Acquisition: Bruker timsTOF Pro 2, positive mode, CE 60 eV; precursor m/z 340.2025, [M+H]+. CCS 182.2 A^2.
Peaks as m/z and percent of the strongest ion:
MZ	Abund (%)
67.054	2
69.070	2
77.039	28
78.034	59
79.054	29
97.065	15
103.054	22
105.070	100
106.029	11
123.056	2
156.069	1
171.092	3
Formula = C20H25N3O2
Smiles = CC(NC1(CNC(=O)c2ccccn2)CCOCC1)c1ccccc1
Name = N-({4-[(1-phenylethyl)amino]oxan-4-yl}methyl)pyridine-2-carboxamide
